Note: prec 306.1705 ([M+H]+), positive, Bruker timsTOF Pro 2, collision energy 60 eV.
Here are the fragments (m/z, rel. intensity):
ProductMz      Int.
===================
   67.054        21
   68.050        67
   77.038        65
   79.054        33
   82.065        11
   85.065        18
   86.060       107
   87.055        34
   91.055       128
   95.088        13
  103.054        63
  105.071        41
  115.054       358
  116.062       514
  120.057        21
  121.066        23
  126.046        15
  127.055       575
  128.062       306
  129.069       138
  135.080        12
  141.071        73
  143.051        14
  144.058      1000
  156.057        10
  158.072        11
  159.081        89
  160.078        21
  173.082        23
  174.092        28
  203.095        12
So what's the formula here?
C17H23NO4
Structure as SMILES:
COc1cccc(C2CC(O)CN2C(=O)COCC2CC2)c1
